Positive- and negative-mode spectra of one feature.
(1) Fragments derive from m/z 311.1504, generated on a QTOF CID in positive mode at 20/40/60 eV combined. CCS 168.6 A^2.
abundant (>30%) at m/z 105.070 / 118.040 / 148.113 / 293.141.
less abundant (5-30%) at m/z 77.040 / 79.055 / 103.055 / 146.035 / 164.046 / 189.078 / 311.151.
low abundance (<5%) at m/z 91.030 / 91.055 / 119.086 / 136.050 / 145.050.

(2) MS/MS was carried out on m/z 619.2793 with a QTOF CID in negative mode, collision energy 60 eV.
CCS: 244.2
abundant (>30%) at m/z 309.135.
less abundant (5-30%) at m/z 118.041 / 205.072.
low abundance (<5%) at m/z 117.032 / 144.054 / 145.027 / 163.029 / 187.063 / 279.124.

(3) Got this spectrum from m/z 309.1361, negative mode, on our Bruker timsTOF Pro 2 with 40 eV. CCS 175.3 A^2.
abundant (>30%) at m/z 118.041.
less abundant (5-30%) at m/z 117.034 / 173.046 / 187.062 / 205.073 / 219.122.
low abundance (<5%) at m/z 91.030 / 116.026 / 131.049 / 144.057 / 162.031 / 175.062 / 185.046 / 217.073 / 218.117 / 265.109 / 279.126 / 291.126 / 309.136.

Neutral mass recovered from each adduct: 310.1431 from 311.1504 as [M+H]+, 310.1433 from 619.2793 as [2M-H]-, 310.1434 from 309.1361 as [M-H]-.
FORMULA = C17H18N4O2
FRAGMENTS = from the [M+H]+ precursor, 293.141 C17H17N4O+; 148.113 C10H14N+; 118.040 C6H4N3+; 105.070 C8H9+; 103.055 C8H7+
SMILES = O=C(c1ccc2nc[nH]c2n1)N(CCO)CCc1ccccc1
